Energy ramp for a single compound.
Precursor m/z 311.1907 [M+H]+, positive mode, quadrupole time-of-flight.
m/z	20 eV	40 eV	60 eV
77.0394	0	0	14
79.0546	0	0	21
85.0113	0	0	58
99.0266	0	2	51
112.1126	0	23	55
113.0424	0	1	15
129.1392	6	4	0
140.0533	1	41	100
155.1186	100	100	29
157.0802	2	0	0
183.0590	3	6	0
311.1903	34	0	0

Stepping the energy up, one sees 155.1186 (C8H15N2O+) lose its lead to 140.0533 (C7H10NS+).
formula	C15H26N4OS
name	1-[3-(dimethylamino)cyclopentyl]-3-{[4-(propan-2-yl)-1,3-thiazol-2-yl]methyl}urea
smiles	CC(C)c1csc(CNC(=O)NC2CCC(N(C)C)C2)n1
